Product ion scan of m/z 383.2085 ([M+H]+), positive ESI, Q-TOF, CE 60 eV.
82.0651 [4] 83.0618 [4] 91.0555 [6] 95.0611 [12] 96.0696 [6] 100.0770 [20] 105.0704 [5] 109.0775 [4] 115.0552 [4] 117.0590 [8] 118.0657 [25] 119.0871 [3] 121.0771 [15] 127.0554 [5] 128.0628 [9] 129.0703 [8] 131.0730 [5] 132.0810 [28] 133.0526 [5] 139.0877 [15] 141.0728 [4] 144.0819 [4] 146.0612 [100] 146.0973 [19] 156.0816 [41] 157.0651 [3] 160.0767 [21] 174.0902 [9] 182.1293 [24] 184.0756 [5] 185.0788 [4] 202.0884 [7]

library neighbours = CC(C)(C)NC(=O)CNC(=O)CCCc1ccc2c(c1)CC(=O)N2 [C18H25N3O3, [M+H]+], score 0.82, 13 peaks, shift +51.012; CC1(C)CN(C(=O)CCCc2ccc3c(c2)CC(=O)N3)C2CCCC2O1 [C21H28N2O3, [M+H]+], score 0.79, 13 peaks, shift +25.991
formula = C21H26N4O3
fragments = 182.1293 C9H16N3O+; 156.0816 C11H10N+; 146.0612 C9H8NO+; 132.0810 C9H10N+; 118.0657 C8H8N+
smiles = c1cc(CCCC(=O)N2CCOC(Cn3cc(C)cn3)C2)cc2c1NC(=O)C2
name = 5-(4-{2-[(4-methyl-1H-pyrazol-1-yl)methyl]morpholin-4-yl}-4-oxobutyl)-2,3-dihydro-1H-indol-2-one
